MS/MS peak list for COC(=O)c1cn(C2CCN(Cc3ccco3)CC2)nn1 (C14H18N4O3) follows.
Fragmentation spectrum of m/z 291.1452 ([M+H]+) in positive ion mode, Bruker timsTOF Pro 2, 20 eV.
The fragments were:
strong (>30%): 81.034 [C5H5O+] 164.108 [C10H14NO+]
medium (5-30%): 84.081 [C5H10N+] 208.072 291.146 [C14H19N4O3+]
weak (<5%): 162.092 [C10H12NO+] 231.113
